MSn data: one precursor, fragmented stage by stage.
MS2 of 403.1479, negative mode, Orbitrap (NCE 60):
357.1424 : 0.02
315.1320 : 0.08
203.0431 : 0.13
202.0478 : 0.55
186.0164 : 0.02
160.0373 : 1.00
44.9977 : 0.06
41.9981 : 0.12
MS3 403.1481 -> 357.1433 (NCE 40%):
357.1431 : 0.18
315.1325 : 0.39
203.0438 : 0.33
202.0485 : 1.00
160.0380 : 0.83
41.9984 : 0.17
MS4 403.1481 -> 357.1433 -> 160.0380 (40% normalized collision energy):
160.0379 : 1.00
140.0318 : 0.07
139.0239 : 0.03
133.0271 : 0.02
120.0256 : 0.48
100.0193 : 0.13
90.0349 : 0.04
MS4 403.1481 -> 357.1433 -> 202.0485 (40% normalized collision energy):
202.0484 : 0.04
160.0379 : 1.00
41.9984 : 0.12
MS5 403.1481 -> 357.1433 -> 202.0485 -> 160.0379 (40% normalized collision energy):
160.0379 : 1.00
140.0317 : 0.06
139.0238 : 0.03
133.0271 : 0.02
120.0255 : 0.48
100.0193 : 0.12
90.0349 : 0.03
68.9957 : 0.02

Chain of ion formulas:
C18H22F3N2O5- -(CH2O2)-> C17H20F3N2O3- -(C10H15NO3)-> C7H5F3N-
C18H22F3N2O5- -(CH2O2)-> C17H20F3N2O3- -(C8H13NO2)-> C9H7F3NO- -(C2H2O)-> C7H5F3N-
{"adduct": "[M+HCOO]-", "formula": "C17H21F3N2O3", "smiles": "OCC1CCC(NC(=O)c2cc(NC(C)=O)cc(C(F)(F)F)c2)CC1"}
